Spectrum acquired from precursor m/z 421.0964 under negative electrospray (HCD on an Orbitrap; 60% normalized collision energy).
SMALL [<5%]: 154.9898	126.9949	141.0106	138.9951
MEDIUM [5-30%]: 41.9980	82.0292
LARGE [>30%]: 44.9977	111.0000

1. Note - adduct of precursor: [M+HCOO]-
2. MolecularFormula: C19H18ClFN2O3
3. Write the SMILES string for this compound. COc1ccc(Cl)cc1C(=O)NCC1CC(=O)N(c2ccc(F)cc2)C1
